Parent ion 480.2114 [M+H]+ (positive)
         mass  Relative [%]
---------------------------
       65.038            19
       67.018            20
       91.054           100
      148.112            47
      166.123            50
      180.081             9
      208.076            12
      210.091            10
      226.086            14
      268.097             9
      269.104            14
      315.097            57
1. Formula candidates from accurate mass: C15H33F3N7O3PS (-2.9 ppm), C26H29N3O6 (-3.2 ppm), C21H35ClFN3O4S (+4.3 ppm); 112 CHNOPSFCl formulas within 5 ppm
2. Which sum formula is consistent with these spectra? C26H29N3O6
3. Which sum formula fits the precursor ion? C26H30N3O6+
4. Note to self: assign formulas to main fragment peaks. 315.097 C16H15N2O5+; 166.123 C10H16NO+; 91.054 C7H7+
5. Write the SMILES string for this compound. COC(=O)C1=C(C)NC(C)=C(C(=O)OCCN(C)Cc2ccccc2)C1c1cccc([N+](=O)[O-])c1
6. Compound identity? Nicardipine
7. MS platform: Orbitrap ID-X, MSn scans merged into one pseudo-MS2
8. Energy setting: NCE 20/30/40/60 merged
